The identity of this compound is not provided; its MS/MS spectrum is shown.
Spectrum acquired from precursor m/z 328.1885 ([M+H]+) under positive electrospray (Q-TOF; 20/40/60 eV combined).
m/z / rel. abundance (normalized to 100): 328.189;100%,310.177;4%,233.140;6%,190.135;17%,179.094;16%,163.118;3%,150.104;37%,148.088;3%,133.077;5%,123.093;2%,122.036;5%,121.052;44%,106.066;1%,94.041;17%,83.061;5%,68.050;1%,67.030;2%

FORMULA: C16H21N7O
SMILES: Cc1cc(NCC(C)NC(=O)c2nccnc2N)nc(C2CC2)n1
